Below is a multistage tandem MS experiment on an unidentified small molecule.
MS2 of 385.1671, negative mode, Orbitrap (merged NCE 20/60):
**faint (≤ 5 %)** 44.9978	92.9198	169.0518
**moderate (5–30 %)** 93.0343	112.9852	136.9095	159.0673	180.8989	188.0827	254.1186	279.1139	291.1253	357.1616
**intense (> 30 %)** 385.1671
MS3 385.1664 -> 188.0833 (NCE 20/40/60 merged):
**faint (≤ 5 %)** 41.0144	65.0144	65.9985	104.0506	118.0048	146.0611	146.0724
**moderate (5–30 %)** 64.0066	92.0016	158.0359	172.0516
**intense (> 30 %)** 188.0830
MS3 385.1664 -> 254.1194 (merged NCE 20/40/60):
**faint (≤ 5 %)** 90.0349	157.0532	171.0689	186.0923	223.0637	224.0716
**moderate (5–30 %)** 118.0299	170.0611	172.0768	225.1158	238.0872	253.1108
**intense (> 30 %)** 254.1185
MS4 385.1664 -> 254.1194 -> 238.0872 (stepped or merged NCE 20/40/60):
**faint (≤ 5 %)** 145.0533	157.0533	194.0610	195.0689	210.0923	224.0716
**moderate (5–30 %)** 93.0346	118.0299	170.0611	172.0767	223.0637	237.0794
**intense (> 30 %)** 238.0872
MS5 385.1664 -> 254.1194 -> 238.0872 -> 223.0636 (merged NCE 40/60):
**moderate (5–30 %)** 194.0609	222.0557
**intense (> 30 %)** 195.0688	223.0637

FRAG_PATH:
C23H21N4O2- -(C13H11NO)-> C10H10N3O-
Adduct: [M-H]-
Formula: C23H22N4O2
Smiles: CC1(C)CC(=O)C2=C(C1)Nc1nc(-c3ccccc3)nn1C2c1cccc(O)c1
